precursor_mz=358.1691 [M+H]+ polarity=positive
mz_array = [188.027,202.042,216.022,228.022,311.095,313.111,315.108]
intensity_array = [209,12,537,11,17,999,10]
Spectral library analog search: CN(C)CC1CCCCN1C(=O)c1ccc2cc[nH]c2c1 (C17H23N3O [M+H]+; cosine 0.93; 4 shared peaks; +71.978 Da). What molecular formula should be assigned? C20H24ClN3O. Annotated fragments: 313.111 C18H18ClN2O+, 216.022 C12H7ClNO+, 188.027 C11H7ClN+. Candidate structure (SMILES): CN(C)CC1CCCCN1C(=O)c1cc(-c2ccccn2)ccc1Cl. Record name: ({1-[2-chloro-5-(pyridin-2-yl)benzoyl]piperidin-2-yl}methyl)dimethylamine. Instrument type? Bruker timsTOF Pro 2. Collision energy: 40 eV. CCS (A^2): 186.4.
